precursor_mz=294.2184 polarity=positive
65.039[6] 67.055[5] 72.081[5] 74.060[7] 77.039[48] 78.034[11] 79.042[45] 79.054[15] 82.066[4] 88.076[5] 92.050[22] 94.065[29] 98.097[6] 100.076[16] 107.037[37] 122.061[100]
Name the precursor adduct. [M+H]+. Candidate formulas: C9H27N9S (+0.4 ppm), C13H28FN3O3 (-1.2 ppm), C16H27N3O2 (+2.7 ppm), C13H31N3O2S (-8.8 ppm); 9 CHNOPSFCl formulas within 10 ppm. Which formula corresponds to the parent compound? C16H27N3O2. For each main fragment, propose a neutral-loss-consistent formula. 122.061 C7H8NO+, 79.042 C5H5N+, 77.039 C6H5+. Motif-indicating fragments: 100.076 = methylene-morpholinium. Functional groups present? methoxy, secondary amine, tertiary amine, pyridine, morpholine. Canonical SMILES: COc1cccc(CNCC2CN(CC(C)C)CCO2)n1. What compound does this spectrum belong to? [(6-methoxypyridin-2-yl)methyl]({[4-(2-methylpropyl)morpholin-2-yl]methyl})amine. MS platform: Bruker timsTOF Pro 2. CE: 60 eV. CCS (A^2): 163.9.
